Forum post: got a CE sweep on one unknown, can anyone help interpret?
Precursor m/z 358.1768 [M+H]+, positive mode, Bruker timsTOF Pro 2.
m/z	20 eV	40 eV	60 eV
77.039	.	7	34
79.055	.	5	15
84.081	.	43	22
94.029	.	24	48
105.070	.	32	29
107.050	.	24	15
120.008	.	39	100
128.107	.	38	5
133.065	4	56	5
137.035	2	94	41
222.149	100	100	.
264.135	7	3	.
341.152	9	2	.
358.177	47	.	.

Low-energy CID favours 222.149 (C13H20NO2+), whereas high-energy CID favours 120.008 (C6H2NO2+).
FRAGMENTS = 222.149 C13H20NO2+; 137.035 C6H5N2O2+; 133.065 C9H9O+; 128.107 C7H14NO+; 120.008 C6H2NO2+; 107.050 C7H7O+; 105.070 C8H9+; 94.029 C5H4NO+
FORMULA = C19H23N3O4
NAME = 5-[2,2-dimethyl-6-(phenoxymethyl)morpholine-4-carbonyl]-1H-pyrrole-3-carboxamide
SMILES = CC1(C)CN(C(=O)c2cc(C(N)=O)c[nH]2)CC(COc2ccccc2)O1
